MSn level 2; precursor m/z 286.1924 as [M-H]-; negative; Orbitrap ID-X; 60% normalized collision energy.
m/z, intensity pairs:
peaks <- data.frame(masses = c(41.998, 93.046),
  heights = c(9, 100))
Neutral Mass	287.1998
Formula	C17H25N3O
Fragments	93.046 C5H5N2-, 41.998 CNO-
Diagnostic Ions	41.998 = cyanate
Smiles	O=C(Nc1ccncc1)N1CCCC1CC1CCCCC1
